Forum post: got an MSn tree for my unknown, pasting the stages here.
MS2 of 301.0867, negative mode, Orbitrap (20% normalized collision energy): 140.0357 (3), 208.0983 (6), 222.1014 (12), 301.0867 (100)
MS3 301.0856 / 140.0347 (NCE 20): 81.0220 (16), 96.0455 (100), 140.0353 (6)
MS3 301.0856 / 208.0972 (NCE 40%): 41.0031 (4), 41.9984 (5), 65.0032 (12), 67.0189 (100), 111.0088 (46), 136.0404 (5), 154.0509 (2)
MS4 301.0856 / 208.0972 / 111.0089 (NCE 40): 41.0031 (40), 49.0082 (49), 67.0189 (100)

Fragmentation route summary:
C12H17N2O5S-, minus CH3NO2S gives C11H14NO3-
1. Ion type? [M-H]-
2. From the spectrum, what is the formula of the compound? C12H18N2O5S
3. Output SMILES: CCC1COCCN1C(=O)c1coc(S(=O)(=O)NC)c1
